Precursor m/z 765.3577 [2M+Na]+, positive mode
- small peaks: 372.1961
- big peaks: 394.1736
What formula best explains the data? C20H25N3O4. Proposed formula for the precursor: C40H50N6NaO8+. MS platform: Bruker timsTOF Pro 2. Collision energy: 20 eV. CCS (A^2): 272.4.
